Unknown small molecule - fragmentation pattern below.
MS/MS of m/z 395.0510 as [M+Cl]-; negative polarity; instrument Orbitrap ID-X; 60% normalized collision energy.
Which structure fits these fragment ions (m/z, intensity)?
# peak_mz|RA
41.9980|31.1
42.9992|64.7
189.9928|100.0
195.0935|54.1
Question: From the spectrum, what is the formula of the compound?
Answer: C14H19BCl2N2O4
Question: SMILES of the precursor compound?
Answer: CC(C)CC(NC(=O)CNC(=O)c1cc(Cl)ccc1Cl)B(O)O
Question: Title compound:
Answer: Ixazomib
